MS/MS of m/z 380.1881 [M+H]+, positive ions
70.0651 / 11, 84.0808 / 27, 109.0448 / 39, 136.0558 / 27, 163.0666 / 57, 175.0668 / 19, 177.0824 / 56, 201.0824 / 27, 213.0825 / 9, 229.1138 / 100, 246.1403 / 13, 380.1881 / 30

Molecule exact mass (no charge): 379.1808
Which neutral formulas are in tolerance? C21H22FN5O (0.0 ppm), C13H26FN7O3S (+1.7 ppm), C11H28F3N7S2 (+2.2 ppm), C16H22F5N5 (+3.4 ppm); 33 CHNOPSFCl formulas within 5 ppm
Top-ranked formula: C21H22FN5O
What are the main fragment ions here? 229.1138 C14H14FN2+; 177.0824 C10H10FN2+; 163.0666 C9H8FN2+
Motif-indicating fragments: 109.0448 = fluorobenzyl; 84.0808 = tetrahydropyridinium (piperidine type)
Groups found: amide, benzene ring, piperidine, imidazole, pyrimidine, aryl fluoride
Give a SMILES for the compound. c1c(F)cccc1-c1cnc(C2CCCCN2C(=O)CCc2cncnc2)[nH]1
Instrument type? Orbitrap ID-X, MSn scans merged into one pseudo-MS2
Collision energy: stepped or merged NCE 20/40/45/60
